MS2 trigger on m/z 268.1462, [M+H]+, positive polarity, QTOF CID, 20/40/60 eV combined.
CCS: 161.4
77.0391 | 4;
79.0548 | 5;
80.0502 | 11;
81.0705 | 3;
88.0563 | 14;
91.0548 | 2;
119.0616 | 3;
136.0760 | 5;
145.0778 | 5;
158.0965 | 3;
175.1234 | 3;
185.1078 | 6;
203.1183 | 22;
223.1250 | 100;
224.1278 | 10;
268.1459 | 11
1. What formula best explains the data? C13H18FN3O2
2. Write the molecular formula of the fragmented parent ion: C13H19FN3O2+
3. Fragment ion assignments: 223.1250 C12H16FN2O+; 203.1183 C12H15N2O+; 185.1078 C12H13N2+; 145.0778 C6H10FN2O+; 136.0760 C8H10NO+; 88.0563 C4H7FN+
4. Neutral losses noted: CH3NO (formamide (or NH3 + CO)) to 223.1250
5. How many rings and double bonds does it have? 6
6. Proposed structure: NC(=O)C1CC(F)CN1Cc1noc2c1CCCC2
